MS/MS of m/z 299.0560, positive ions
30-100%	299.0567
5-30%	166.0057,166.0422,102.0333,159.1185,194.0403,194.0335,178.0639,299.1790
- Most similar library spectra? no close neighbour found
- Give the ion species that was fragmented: [M+Na]+
- Candidate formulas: C11H16O6S (+0.1 ppm), C6H15Cl2FN6O (-0.2 ppm), C14H13ClN2O2 (+0.8 ppm), C13H13N2O3P (+1.5 ppm); 47 CHNOPSFCl formulas within 10 ppm
- What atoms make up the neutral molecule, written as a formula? C14H13ClN2O2
- Proposed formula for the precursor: C14H13ClN2NaO2+
- What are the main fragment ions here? 166.0422 C9H9ClN+; 166.0057 C8H5ClNO+; 102.0333 C7H4N+
- Unsaturation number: 9
- What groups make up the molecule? amide; benzene ring; aryl chloride
- Putative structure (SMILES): c1c(C(=O)N2CCCc3cccc(Cl)c32)noc1C
- MS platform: Bruker timsTOF Pro 2
- Energy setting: stepped 20/40/60 eV
